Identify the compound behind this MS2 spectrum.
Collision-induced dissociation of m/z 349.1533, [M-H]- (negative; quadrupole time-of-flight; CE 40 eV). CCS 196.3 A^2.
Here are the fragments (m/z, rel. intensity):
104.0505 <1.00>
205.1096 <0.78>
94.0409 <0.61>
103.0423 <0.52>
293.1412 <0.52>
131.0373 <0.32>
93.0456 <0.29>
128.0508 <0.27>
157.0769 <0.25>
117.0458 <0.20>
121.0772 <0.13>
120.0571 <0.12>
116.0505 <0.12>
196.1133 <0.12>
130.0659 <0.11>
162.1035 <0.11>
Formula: C17H18N8O
Smiles: O=C(Nc1ccc(-c2nnn[nH]2)cc1)C1CCN(c2cnccn2)CC1
